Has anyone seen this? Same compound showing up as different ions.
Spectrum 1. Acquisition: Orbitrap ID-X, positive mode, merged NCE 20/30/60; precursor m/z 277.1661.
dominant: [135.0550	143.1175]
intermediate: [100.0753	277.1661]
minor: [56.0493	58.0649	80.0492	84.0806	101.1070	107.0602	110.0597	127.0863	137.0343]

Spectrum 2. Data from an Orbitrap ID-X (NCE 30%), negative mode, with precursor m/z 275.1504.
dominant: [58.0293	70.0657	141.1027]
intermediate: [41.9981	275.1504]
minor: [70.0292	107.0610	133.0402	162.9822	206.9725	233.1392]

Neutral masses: 276.1588 from 277.1661 as [M+H]+; 276.1577 from 275.1504 as [M-H]-.
Formula: C14H20N4O2
Fragments: from the [M-H]- precursor, 141.1027 C7H13N2O-, 70.0657 C4H8N-, 70.0292 C3H4NO-, 58.0293 C2H4NO-, 41.9981 CNO-
Smiles: CC(=O)N1CCCN(C(=O)Nc2ccncc2C)CC1
